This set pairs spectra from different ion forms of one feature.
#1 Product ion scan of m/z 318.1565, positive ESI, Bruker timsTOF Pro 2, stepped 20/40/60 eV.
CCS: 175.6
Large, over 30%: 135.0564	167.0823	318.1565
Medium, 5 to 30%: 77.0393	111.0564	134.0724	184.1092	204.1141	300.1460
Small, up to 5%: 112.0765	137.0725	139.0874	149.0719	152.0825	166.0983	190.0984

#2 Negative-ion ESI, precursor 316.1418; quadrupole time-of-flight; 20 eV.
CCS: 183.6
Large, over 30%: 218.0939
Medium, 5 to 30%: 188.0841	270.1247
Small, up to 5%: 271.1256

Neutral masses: 317.1492 from 318.1565 as [M+H]+, 317.1491 from 316.1418 as [M-H]-.
{"formula": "C15H19N5O3", "fragments": "from the [M+H]+ precursor, 204.1141 C11H14N3O+; 184.1092 C8H14N3O2+; 167.0823 C8H11N2O2+; 135.0564 C7H7N2O+; 134.0724 C7H8N3+", "name": "5-cyclopropyl-N-[(3S,4S)-4-[(1-methyl-1H-pyrazol-4-yl)oxy]oxolan-3-yl]-1H-pyrazole-3-carboxamide", "smiles": "Cn1cc(OC2COCC2NC(=O)c2cc(C3CC3)[nH]n2)cn1"}
